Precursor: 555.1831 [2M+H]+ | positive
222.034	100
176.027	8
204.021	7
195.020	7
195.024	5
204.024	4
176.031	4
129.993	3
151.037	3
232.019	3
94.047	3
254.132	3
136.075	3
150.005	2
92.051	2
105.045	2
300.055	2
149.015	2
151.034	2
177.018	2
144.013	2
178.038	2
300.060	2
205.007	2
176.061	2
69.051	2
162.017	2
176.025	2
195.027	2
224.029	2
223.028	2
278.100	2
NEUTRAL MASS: 277.0885
FORMULA: C13H15N3O2S
PRECURSOR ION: C26H31N6O4S2+
FRAGMENTS: 204.024 C9H6N3OS+, 176.027 C8H6N3S+
SMILES: CC(C)(C)n1cc(C=Cc2ncc(C(=O)O)s2)cn1
INSTRUMENT: Bruker timsTOF Pro 2
COLLISION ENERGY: 60 eV
CCS: 242.2
